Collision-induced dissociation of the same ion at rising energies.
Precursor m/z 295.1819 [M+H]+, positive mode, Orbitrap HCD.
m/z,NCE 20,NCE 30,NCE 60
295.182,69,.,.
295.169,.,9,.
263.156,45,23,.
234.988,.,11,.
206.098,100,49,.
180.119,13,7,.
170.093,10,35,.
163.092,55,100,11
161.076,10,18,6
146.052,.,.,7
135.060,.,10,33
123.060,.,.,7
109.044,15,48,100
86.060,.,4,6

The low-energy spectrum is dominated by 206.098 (C12H13FNO+), the high-energy spectrum by 109.044 (C7H6F+).
1. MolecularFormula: C16H23FN2O2
2. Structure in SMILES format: COCC(C)NC(=O)N1CCC(Cc2ccc(F)cc2)C1
